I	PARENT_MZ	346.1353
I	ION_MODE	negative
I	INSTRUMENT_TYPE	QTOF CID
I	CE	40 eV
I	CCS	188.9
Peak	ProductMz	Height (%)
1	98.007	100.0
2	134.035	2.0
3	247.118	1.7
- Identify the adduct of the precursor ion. [M-H]-
- Formula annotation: C16H21N5O2S
- Annotate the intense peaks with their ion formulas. 98.007 C4H4NS-
- Key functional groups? amide; pyrrolidine; thiazole; pyrimidine
- Write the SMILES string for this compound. CCOc1cc(N2CCC(NC(C)=O)(c3nc(C)cs3)C2)ncn1
